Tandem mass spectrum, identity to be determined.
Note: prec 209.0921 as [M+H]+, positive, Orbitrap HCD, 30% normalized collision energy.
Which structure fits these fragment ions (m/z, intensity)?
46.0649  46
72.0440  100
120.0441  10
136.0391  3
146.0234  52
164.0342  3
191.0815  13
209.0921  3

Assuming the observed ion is [M+H]+, M is 209.0921 - 1.0073 = 208.0848 Da.
Note: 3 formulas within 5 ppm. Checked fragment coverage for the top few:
C10H12N2O3 +0.2 ppm, 77%
C8H14F2N2S +1.2 ppm, 22%
C5H13ClN6O +4.3 ppm, 71%
C10H12N2O3 explains the most fragment signal, so it is taken as the formula (+0.2 ppm, 6 rings plus double bonds).
Assigned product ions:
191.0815 C10H11N2O2+, loss of water (H2O)
164.0342 C8H6NO3+, loss of dimethylamine or ethylamine (C2H7N)
146.0234 C8H4NO2+, loss of C2H9NO
120.0441 C7H6NO+, loss of C3H7NO2
72.0440 C3H6NO+, loss of C7H7NO2
46.0649 C2H8N+, loss of C8H5NO3
Fragment-to-structure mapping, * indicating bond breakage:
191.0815 *C(=O)c1cccc(NC(=O)N(C)C)c1
164.0342 *C(=O)Nc1cccc(C(=O)O)c1
146.0234 *C(=O)Nc1cccc(C(*)=O)c1
72.0440 *C(=O)N(C)C
Note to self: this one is c1(C(=O)O)cccc(NC(=O)N(C)C)c1, C10H12N2O3.
